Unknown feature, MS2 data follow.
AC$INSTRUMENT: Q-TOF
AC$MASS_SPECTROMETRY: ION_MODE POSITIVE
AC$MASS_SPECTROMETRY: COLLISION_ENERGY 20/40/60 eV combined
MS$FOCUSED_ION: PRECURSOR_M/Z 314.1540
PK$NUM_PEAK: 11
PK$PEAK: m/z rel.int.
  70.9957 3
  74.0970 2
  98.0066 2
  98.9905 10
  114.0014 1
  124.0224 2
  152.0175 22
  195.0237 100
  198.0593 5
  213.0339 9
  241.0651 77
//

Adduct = [M+H]+
Formula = C14H23N3O3S
Smiles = CCOC(=O)c1nc(CCNC(=O)N(C)C(C)C)sc1C
